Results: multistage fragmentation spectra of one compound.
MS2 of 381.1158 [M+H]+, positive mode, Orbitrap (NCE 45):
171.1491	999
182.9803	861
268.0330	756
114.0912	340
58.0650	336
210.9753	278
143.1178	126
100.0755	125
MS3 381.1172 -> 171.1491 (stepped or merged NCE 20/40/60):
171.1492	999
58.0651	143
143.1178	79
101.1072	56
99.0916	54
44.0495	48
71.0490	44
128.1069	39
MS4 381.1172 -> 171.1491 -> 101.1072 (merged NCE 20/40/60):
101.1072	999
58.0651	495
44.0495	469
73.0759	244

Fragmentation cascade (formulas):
C18H26BrN2O2+ -(C9H7BrO)-> C9H19N2O+ -(C4H6O)-> C5H13N2+
Neutral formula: C18H25BrN2O2. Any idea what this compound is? 3-(2-bromophenyl)-1-[4-(oxolan-3-yl)-1,4-diazepan-1-yl]propan-1-one. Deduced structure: O=C(CCc1ccccc1Br)N1CCCN(C2CCOC2)CC1.
